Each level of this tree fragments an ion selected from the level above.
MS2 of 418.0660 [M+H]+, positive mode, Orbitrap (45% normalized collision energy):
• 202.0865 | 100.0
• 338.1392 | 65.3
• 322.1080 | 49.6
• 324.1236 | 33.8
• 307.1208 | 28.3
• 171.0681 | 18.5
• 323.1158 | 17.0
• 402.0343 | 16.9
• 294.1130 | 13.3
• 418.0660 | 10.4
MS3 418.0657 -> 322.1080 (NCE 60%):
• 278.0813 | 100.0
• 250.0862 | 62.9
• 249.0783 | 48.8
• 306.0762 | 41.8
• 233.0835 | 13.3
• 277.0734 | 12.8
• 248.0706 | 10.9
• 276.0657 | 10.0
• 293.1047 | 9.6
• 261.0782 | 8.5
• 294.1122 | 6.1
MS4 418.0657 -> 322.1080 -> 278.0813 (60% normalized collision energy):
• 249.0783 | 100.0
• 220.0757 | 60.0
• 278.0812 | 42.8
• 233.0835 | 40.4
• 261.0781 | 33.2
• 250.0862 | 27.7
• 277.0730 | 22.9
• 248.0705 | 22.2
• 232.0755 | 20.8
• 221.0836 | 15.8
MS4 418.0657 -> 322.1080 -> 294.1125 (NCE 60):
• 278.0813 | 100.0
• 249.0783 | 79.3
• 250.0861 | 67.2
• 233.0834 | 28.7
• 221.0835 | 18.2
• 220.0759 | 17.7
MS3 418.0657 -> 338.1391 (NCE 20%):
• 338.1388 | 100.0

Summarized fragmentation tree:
C20H21BrNO4+ -(CH5Br)-> C19H16NO4+ -(C2H4O)-> C17H12NO3+
C20H21BrNO4+ -(CH5Br)-> C19H16NO4+ -(CO)-> C18H16NO3+
C20H21BrNO4+ -(BrH)-> C20H20NO4+
What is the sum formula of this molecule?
C20H20BrNO4
Structure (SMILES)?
COc1cc(Br)c(Cc2nccc3cc(OC)c(OC)cc23)cc1OC
